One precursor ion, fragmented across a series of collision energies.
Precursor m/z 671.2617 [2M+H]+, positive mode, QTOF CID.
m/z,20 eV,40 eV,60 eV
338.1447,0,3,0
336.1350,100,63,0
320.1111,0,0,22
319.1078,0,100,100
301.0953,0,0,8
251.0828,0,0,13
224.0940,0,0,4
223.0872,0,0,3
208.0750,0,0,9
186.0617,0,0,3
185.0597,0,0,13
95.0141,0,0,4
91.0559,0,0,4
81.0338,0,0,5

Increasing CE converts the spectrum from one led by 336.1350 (C19H18N3O3+) to one led by 319.1078 (C19H15N2O3+).
Peak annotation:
336.1350 C19H18N3O3+, 319.1078 C19H15N2O3+, 251.0828 C15H11N2O2+
Neutral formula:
C19H17N3O3
Structure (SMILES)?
NCc1cccc(C(=O)Nc2ccc(NC(=O)c3ccco3)cc2)c1
Identified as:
N-{4-[3-(aminomethyl)benzamido]phenyl}furan-2-carboxamide
